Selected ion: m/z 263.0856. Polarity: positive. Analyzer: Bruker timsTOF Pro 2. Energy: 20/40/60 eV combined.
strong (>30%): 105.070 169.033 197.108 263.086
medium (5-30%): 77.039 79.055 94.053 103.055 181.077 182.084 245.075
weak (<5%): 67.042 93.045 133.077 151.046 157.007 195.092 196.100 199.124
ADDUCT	[M+H]+
FRAGMENTS	169.033 C8H9O2S+, 105.070 C8H9+, 94.053 C5H6N2+
FORMULA	C13H14N2O2S
RDBE	8
SMILES	c1(S(=O)(=O)Nc2ccccn2)ccc(C)c(C)c1
